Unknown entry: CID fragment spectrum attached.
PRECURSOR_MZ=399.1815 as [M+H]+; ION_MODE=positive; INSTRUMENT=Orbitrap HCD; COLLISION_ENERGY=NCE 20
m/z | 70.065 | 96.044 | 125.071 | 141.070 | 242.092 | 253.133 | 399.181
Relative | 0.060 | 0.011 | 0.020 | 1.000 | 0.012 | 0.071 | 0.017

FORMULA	C24H22N4O2
GROUPS	urea; benzene ring; pyrrolidine
SMILES	O=C(NCc1cccc2ccccc12)N1CCC(Oc2cnc3ccccc3n2)C1
